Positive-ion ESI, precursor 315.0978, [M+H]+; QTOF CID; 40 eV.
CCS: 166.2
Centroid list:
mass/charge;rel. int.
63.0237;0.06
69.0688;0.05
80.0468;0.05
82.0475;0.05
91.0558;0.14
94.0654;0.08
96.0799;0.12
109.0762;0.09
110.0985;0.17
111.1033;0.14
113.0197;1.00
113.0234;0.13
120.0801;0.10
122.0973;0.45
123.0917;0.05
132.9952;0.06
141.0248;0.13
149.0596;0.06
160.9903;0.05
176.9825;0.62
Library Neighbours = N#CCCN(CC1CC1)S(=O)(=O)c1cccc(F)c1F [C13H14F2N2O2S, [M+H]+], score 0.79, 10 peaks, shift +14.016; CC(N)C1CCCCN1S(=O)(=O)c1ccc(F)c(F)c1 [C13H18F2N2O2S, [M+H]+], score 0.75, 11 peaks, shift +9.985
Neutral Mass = 314.0901
Formula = C14H16F2N2O2S
Precursor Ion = C14H17F2N2O2S+
Fragments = 176.9825 C6H3F2O2S+, 113.0197 C6H3F2+, 111.1033 C7H13N+, 110.0985 C7H12N+, 96.0799 C6H10N+
Name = N-(2-cyanoethyl)-N-(1-cyclopropylethyl)-2,3-difluorobenzene-1-sulfonamide
Smiles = CC(C1CC1)N(CCC#N)S(=O)(=O)c1cccc(F)c1F
